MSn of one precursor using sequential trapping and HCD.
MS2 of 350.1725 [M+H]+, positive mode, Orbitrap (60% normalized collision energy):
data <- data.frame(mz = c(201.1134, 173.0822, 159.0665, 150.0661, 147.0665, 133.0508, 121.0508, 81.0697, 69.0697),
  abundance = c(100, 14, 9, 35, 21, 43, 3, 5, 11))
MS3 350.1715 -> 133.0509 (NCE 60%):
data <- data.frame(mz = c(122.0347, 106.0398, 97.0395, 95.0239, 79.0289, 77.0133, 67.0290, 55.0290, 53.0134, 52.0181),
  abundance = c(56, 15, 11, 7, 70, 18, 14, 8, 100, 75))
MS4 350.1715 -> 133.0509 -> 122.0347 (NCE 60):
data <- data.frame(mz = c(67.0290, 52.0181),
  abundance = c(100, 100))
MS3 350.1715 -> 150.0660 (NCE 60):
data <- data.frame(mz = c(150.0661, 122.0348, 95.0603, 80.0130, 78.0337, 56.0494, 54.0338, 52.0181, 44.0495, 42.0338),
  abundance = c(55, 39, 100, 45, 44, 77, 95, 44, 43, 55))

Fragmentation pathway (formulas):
C18H20N7O+ -(C12H15N3O)-> C6H5N4+
C18H20N7O+ -(C11H12N4)-> C7H8N3O+
Identify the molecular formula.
C18H19N7O
Structure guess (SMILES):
Cc1cn2nc(OCC3CCN(c4nccc(C#N)n4)CC3)ccc2n1
